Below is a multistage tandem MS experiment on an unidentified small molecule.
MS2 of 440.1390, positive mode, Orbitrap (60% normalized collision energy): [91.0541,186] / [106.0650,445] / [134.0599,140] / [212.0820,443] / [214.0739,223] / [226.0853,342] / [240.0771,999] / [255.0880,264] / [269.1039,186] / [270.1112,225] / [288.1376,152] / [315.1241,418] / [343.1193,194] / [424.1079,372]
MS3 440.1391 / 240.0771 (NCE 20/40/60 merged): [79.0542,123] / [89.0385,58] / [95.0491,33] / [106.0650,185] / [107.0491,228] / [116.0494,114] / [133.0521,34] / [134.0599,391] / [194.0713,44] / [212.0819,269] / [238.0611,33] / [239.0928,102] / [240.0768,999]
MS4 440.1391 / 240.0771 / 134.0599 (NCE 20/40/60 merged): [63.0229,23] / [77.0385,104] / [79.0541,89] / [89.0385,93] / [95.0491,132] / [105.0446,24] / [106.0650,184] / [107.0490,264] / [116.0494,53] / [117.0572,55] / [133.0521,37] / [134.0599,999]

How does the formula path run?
C21H22N5O4S+, minus C8H12N2O2S gives C13H10N3O2+
Which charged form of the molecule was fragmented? [M+H]+
MolecularFormula: C21H21N5O4S
Annotation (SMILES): O(C)c1cc(-c2cnc3ccc(NCc4ccc(S(N)(=O)=O)cc4)nn23)ccc1OC
Name: IRAK inhibitor 3
